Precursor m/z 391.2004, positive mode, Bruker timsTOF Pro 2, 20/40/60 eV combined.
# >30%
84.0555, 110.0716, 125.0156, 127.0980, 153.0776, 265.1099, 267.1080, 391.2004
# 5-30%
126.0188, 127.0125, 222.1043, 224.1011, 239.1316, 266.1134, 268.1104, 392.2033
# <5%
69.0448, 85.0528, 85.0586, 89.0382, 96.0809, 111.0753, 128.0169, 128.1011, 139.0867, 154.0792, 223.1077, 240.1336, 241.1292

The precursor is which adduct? [M+H]+
Enter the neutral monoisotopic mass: 390.1935
Give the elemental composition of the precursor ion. C19H28ClN6O+
Annotate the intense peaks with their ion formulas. 265.1099 C14H18ClN2O+, 125.0156 C7H6Cl+, 84.0555 C3H6N3+
Give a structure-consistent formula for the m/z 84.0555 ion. C3H6N3+
From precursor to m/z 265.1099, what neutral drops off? C5H10N4
Key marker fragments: 125.0156 = chlorobenzyl
Best-fit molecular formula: C19H27ClN6O
Equivalents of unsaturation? 9
Substructures: tertiary amine; urea; benzene ring; piperidine; aryl chloride
Proposed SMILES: CC(NC(=O)NCC1CCN(Cc2ccccc2Cl)CC1)c1nncn1C
